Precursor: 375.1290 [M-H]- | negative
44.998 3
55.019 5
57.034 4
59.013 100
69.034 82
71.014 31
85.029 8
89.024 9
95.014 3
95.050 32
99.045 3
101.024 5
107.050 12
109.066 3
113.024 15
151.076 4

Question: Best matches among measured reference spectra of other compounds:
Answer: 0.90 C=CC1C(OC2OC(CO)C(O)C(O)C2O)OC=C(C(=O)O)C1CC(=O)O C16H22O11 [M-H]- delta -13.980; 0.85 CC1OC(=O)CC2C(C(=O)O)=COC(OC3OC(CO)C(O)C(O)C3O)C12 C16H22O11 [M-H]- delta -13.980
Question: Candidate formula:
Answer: C16H24O10
Question: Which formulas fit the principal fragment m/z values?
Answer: 95.050 C6H7O-; 69.034 C4H5O-; 59.013 C2H3O2-
Question: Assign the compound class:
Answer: Lipids and lipid-like molecules > Prenol lipids > Terpene glycosides
Question: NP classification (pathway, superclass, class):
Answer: Terpenoids > Monoterpenoids > Iridoids monoterpenoids
Question: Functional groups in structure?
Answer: carboxylic acid, alcohol, glycoside
Question: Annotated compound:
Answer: Loganic acid
Question: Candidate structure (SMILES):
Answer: CC1C(O)CC2C(C(=O)O)=COC(OC3OC(CO)C(O)C(O)C3O)C21
Question: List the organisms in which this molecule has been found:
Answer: Strychnos lucida, Strychnos nux-vomica, Strychnos axillaris and others
Question: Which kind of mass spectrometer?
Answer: Orbitrap ID-X
Question: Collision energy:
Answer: NCE 60
